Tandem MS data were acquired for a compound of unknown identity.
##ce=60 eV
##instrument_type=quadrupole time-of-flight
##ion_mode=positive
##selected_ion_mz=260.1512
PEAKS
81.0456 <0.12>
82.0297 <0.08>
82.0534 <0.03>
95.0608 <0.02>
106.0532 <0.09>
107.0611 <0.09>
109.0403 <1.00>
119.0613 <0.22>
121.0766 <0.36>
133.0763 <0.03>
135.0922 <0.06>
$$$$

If [M+H]+ is correct, the neutral compound is 260.1512 - 1.0073 = 259.1439 Da.
With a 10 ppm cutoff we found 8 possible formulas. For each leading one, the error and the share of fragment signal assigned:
C10H18FN5O2 -2.0 ppm, 88%
C13H17N5O +2.4 ppm, 100%
C11H22N3O2P -4.0 ppm, 88%
C13H17N5O accounts for the largest share of fragment intensity and is selected (+2.4 ppm, RDBE 8).
Taking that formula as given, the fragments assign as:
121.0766 C7H9N2+, loss of C6H9N3O
119.0613 C7H7N2+, loss of C6H11N3O
109.0403 C5H5N2O+, loss of C8H13N3
106.0532 C6H6N2+, loss of C7H12N3O
81.0456 C4H5N2+, loss of C9H13N3O
Identified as Cn1cc(C(=O)NCC2CCn3ccnc3C2)cn1 (molecular formula C13H17N5O).
